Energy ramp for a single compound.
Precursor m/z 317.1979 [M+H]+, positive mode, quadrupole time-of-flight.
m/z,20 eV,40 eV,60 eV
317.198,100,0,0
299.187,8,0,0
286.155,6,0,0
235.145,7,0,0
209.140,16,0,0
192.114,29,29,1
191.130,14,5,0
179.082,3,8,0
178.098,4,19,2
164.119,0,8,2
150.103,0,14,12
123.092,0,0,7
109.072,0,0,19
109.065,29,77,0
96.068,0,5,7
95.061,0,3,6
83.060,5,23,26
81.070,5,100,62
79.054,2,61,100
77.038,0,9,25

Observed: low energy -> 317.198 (C17H25N4O2+) base peak; high energy -> 79.054 (C6H7+) base peak.
Q: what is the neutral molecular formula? C17H24N4O2
Name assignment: 2-cyclobutylidene-N-[(2R,3R)-1-methyl-2-(1-methyl-1H-imidazol-2-yl)-6-oxopiperidin-3-yl]propanamide
SMILES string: CC(C(=O)NC1CCC(=O)N(C)C1c1nccn1C)=C1CCC1
